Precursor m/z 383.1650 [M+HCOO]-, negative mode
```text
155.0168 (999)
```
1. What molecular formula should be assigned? C17H26N2O3S
2. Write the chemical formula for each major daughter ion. 155.0168 C7H7O2S-
3. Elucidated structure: Cc1ccc(S(=O)(=O)CCC(=O)NC2CCNCC2(C)C)cc1
4. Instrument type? Bruker timsTOF Pro 2
5. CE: 40 eV
6. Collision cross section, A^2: 191.4
